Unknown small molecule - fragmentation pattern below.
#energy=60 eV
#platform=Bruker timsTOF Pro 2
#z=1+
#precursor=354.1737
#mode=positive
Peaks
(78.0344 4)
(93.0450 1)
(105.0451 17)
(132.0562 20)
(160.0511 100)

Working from [M+H]+: M = 354.1737 - 1.0073 = 353.1664 Da.
Taking C19H20FN5O from the 44 candidates at 10 ppm (+3.5 ppm error, RDBE 12).
Top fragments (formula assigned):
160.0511 C8H6N3O+, loss of C11H15FN2
105.0451 C6H5N2+, loss of C13H16FN3O
Cleavage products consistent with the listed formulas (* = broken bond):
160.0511 *C(=O)c1cnn2ccc(C)nc12
Result: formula C19H20FN5O, SMILES c1cc(C)nc2c(C(=O)N3CCC(Nc4ccccc4F)CC3)cnn12
